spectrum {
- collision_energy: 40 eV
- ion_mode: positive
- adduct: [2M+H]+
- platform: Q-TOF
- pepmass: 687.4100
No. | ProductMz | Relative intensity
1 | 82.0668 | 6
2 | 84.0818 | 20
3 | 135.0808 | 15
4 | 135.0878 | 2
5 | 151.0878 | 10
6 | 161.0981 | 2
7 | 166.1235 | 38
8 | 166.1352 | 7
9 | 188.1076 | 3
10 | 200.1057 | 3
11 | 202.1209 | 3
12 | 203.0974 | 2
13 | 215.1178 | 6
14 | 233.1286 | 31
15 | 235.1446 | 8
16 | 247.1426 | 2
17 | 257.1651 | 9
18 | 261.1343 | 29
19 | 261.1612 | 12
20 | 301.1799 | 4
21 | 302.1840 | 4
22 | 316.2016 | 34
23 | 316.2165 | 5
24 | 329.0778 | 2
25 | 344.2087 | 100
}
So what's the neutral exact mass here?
343.2008
What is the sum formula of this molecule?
C18H25N5O2
RDBE:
9
Enter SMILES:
c1cccc(OC)c1CCN(C)C(=O)c1cn(C2CCNCC2)nn1
